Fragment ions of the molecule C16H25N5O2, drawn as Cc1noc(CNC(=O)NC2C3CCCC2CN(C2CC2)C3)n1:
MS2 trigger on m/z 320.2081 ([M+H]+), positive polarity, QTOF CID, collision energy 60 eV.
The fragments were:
<pre>
	165.102 : 100 "C9H13N2O+"
	95.086 : 38 "C7H11+"
	207.150 : 36 "C12H19N2O+"
	70.065 : 22 "C4H8N+"
	79.054 : 21 "C6H7+"
	124.112 : 21 "C8H14N+"
	91.055 : 18 "C7H7+"
	96.081 : 16 "C6H10N+"
	94.065 : 14 "C6H8N+"
	122.097 : 12 "C8H12N+"
	164.144 : 12 "C11H18N+"
	77.038 : 12 "C6H5+"
</pre>
CCS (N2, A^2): 176.0
